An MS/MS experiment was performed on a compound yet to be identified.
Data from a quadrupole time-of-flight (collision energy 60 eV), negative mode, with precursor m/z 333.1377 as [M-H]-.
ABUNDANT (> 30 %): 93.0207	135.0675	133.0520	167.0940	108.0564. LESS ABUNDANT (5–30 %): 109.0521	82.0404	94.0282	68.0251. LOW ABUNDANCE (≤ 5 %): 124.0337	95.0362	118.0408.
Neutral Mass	334.1441
Precursor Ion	C16H18FN4O3-
Fragments	167.0940 C7H11N4O-, 135.0675 C6H7N4-, 133.0520 C6H5N4-, 108.0564 C5H6N3-, 93.0207 C3HN4-
Formula	C16H19FN4O3
Rdbe	9
Groups	amide; methoxy; benzene ring; pyrrolidine; aryl fluoride
Smiles	COc1ccc(F)cc1CC(=O)N1CC(OC)CC1c1ncn[nH]1
